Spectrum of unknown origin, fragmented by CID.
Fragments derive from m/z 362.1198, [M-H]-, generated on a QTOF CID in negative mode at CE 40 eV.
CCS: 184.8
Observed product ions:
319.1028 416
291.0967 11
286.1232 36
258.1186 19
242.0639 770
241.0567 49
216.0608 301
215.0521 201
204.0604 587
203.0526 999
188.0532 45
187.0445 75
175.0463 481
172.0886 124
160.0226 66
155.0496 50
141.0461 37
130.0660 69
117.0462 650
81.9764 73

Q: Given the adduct [M-H]-, what is the neutral mass? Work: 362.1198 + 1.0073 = 363.1271 Da.
Entry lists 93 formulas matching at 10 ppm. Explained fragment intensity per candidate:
C13H20F2N5O3P -0.3 ppm, 99%
C12H16F3N7O3 +1.1 ppm, 99%
C18H17N7S +1.3 ppm, 97%
C15H18FN7OS -1.9 ppm, 100%
Fragment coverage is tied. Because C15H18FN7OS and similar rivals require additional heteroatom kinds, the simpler C18H17N7S is chosen (+1.3 ppm; RDBE 14).
Annotated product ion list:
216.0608 C11H10N3S-, loss of C7H6N4
204.0604 C10H10N3S-, loss of C8H6N4
203.0526 C10H9N3S-, loss of C8H7N4
172.0886 C10H10N3-, loss of C8H6N4S
155.0496 C9H5N3-, loss of C9H11N4S
141.0461 C9H5N2-, loss of C9H11N5S
Identified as CCc1ccc(-c2nc(SCc3nnnn3-c3ccccc3)n[nH]2)cc1 (molecular formula C18H17N7S).
